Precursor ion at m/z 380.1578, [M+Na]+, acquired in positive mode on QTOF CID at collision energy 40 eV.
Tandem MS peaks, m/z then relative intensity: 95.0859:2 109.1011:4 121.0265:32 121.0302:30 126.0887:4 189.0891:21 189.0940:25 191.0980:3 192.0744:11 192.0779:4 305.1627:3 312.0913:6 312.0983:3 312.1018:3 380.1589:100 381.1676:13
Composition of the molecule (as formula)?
C19H23N3O4
Determine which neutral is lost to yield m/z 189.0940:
C7H10N3NaO2
Q: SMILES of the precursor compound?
C1(c2nnc(C)o2)CC(O)CN1C(=O)c1ccc(OC2CCCC2)cc1
Name:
(3R,5R)-1-[4-(cyclopentyloxy)benzoyl]-5-(5-methyl-1,3,4-oxadiazol-2-yl)pyrrolidin-3-ol
